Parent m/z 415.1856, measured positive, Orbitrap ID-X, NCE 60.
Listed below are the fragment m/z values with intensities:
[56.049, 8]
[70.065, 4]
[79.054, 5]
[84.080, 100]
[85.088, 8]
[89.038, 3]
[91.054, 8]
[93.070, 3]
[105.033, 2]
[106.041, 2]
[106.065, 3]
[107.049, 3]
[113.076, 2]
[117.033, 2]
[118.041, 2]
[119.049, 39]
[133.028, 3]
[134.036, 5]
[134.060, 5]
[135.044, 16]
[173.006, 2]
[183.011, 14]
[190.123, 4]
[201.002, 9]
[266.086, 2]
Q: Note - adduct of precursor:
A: [M+H]+
Q: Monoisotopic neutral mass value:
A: 414.1789
Q: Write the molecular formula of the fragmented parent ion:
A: C20H29F2N2O3S+
Q: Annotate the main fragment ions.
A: 183.011 C8H7O3S+; 134.060 C8H8NO+; 119.049 C8H7O+; 91.054 C7H7+; 85.088 C5H11N+; 84.080 C5H10N+; 79.054 C6H7+; 56.049 C3H6N+
Q: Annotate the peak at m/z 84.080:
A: C5H10N+
Q: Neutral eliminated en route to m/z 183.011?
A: C12H22F2N2
Q: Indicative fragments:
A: 84.080 = tetrahydropyridinium (piperidine type)
Q: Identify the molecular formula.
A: C20H28F2N2O3S
Q: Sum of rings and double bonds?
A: 7
Q: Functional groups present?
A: amide, sulfonamide, benzene ring, piperidine
Q: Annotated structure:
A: Cc1ccc(S(=O)(=O)N2CCCCC2)cc1C(=O)NCC1CCC(F)(F)CC1
